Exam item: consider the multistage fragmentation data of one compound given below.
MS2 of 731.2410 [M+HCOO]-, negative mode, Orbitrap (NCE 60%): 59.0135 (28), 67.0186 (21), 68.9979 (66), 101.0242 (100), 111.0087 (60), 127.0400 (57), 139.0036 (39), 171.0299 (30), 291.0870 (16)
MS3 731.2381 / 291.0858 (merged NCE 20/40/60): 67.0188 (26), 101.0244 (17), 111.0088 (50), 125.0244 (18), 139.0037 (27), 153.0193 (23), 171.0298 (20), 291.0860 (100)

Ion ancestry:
C32H43O19-, minus C17H28O13 gives C15H15O6-
{"formula": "C31H42O17", "class": "Terpene glycosides", "np_class": "Terpenoids; Monoterpenoids", "smiles": "CC=C1C(OC2OC(COC3OC(CO)C(O)C(O)C3O)C(O)C(O)C2O)OC=C(C(=O)OC)C1CC(=O)OCCc1ccc(O)cc1", "name": "Excelside b", "main_family": "Oleaceae"}
